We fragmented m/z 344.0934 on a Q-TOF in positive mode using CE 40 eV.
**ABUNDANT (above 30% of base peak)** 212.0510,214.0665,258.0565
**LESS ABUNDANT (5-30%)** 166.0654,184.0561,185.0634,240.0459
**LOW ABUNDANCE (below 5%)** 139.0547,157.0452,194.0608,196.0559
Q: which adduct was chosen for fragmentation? [M+H]+
Formula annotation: C18H14FNO5
Structure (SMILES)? CC(CC(=O)O)OC(=O)c1ccc2noc(-c3ccc(F)cc3)c2c1
